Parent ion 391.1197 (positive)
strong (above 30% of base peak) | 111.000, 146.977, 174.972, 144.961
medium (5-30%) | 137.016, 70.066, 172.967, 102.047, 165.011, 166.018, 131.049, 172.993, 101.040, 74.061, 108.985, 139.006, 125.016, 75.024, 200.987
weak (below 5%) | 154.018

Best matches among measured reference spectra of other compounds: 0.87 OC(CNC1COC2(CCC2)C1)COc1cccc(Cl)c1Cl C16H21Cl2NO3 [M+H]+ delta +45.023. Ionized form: [M+H]+. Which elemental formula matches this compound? C17H24Cl2N2O4. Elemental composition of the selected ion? C17H25Cl2N2O4+. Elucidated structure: C1(OC(C)C)CC(NC(=O)NCC(O)COc2cccc(Cl)c2Cl)C1. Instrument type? Bruker timsTOF Pro 2. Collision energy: 60 eV. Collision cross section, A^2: 191.4.
